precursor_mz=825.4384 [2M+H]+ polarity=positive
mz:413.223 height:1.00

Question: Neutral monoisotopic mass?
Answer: 412.2162
Question: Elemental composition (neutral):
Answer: C24H29FN2O3
Question: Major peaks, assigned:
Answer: 413.223 C24H30FN2O3+
Question: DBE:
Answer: 11
Question: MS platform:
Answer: Bruker timsTOF Pro 2
Question: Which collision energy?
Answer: 20 eV
Question: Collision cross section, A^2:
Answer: 276.9
